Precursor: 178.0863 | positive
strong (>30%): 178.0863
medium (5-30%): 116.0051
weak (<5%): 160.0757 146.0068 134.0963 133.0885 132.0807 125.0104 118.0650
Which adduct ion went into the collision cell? [M+H]+. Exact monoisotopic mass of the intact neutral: 177.0790. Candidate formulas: C10H11NO2 (+0.3 ppm). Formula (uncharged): C10H11NO2. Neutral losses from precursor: H2O (water) to 160.0757; CO2 (carbon dioxide) to 134.0963; CH2O2 (formic acid (or H2O + CO)) to 132.0807. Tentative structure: Cc1ccncc1C1CC1C(=O)O. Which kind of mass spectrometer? Orbitrap ID-X. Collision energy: NCE 20.
